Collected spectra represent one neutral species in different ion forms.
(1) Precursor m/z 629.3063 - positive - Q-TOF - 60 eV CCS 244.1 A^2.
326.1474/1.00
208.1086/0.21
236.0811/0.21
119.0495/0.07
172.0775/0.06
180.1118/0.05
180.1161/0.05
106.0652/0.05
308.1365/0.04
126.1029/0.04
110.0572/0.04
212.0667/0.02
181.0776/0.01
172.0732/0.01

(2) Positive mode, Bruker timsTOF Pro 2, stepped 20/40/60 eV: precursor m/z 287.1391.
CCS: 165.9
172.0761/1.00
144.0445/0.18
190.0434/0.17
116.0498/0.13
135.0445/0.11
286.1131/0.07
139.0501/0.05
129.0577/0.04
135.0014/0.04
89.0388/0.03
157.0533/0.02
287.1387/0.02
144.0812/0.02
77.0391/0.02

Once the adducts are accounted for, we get 303.1585 from 629.3063 as [2M+Na]+, 303.1584 from 287.1391 as [M+H-NH3]+.
FORMULA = C16H21N3O3
FRAGMENTS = from the [2M+Na]+ precursor, 326.1474 C16H21N3NaO3+; 308.1365 C16H19N3NaO2+; 236.0811 C14H10N3O+; 172.0775 C11H10NO+; 110.0572 C4H9NNaO+
SMILES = CCn1cc(C(=O)N(CCOC)CC(N)=O)c2ccccc21
